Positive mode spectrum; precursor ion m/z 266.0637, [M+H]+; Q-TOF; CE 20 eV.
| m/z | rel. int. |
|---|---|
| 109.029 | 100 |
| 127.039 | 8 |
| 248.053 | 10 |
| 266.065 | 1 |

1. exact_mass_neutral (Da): 265.0562
2. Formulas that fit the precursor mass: C10H10F3NO4 (+0.9 ppm), C5H14ClF2N5OS (-4.3 ppm), C10H13F2NO3S (-7.5 ppm); 28 CHNOPSFCl formulas within 10 ppm
3. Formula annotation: C10H10F3NO4
4. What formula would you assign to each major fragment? 248.053 C10H9F3NO3+, 109.029 C6H5O2+
5. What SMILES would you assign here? Cc1ccoc1C(=O)NC(CC(=O)O)C(F)(F)F
